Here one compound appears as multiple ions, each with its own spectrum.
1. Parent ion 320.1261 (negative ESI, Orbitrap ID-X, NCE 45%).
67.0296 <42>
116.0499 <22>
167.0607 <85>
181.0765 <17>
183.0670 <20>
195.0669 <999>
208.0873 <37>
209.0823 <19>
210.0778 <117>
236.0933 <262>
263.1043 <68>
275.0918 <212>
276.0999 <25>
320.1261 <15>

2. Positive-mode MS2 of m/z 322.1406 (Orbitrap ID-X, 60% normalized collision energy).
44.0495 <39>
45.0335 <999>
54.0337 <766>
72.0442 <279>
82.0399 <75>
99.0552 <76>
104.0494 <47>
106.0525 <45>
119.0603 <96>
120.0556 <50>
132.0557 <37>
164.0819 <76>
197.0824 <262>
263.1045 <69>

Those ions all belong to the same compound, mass 321.1334 from 320.1261 as [M-H]-, 321.1333 from 322.1406 as [M+H]+.
Question: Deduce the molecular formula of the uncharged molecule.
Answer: C16H15N7O
Question: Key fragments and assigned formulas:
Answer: from the [M-H]- precursor, 210.0778 C11H8N5-; 195.0669 C11H7N4-; 67.0296 C3H3N2-
Question: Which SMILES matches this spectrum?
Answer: OCCn1cc(Nc2ccc3nnc(-c4ccccc4)n3n2)cn1
